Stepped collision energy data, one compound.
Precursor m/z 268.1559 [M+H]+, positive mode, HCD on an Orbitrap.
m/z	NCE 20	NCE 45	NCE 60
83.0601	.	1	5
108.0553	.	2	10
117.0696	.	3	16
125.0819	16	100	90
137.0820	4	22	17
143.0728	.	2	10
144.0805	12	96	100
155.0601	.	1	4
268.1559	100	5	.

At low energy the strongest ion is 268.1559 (C15H18N5+), but at high energy 144.0805 (C10H10N+) outgrows it.
Question: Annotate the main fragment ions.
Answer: 144.0805 C10H10N+; 143.0728 C10H9N+; 137.0820 C6H9N4+; 125.0819 C5H9N4+; 108.0553 C5H6N3+
Question: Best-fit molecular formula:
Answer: C15H17N5
Question: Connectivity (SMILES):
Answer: c1(C)cc(N)nc(NCCc2c[nH]c3ccccc23)n1
